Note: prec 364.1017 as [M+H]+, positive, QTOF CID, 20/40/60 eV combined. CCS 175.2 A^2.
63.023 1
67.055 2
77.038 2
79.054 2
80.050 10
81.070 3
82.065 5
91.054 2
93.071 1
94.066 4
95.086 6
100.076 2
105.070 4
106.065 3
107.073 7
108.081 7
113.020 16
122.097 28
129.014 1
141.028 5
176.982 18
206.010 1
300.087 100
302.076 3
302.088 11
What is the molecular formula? C15H19F2NO5S. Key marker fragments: 77.038 = phenyl. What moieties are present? carboxylic acid; alcohol; sulfonamide; benzene ring; piperidine; aryl fluoride. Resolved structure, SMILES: c1cc(F)c(F)c(S(=O)(=O)N2CCC(O)(C(C)(C)C(=O)O)CC2)c1.
